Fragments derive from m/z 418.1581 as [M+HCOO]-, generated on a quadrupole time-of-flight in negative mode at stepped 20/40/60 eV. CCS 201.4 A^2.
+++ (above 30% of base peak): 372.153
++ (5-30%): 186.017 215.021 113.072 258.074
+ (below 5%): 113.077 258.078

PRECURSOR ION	C18H23F3N3O5-
NEUTRAL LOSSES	CH2O2 (formic acid from the adduct) to 372.153
FORMULA	C17H22F3N3O3
GROUPS	lactam, urea, benzene ring, piperazine, trifluoromethyl
SMILES	CC(C)Oc1ccc(CNC(=O)N2CCNC(=O)C2C)c(C(F)(F)F)c1
NAME	2-methyl-3-oxo-N-{[4-(propan-2-yloxy)-2-(trifluoromethyl)phenyl]methyl}piperazine-1-carboxamide
